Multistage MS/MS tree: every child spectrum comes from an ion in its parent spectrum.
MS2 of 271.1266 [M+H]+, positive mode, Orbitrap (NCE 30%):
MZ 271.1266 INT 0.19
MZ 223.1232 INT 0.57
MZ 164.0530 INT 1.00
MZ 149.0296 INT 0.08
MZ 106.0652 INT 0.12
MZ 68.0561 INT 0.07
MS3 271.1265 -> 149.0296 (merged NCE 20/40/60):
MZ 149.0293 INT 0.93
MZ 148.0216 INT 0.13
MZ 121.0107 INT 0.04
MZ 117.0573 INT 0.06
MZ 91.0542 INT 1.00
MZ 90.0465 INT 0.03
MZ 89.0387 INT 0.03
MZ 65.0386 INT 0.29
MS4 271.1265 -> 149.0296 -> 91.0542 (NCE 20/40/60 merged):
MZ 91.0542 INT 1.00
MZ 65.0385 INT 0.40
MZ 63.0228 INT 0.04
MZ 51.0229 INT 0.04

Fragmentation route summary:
C16H19N2S+ -(C8H12N)-> C8H7NS+ -(CNS)-> C7H7+
1. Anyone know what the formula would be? C16H18N2S
2. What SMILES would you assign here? CSC(=Nc1ccc(C)cc1)Nc1ccc(C)cc1
